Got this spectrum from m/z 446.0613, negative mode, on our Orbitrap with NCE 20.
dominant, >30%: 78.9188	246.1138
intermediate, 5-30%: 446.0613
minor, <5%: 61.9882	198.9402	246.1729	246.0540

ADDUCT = [M-H]-
NEUTRAL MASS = 447.0681
FORMULA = C21H22BrNO5
PRECURSOR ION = C21H21BrNO5-
FRAGMENTS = 246.1138 C14H16NO3-; 78.9188 Br-
DIAGNOSTIC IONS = 78.9188 = bromide
RDBE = 11
GROUPS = ester, ketone, benzene ring, aryl bromide
SMILES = CCOC(=O)C1=C(CC)NC2=C(C(=O)CCC2)C1c1cc2c(cc1Br)OCO2
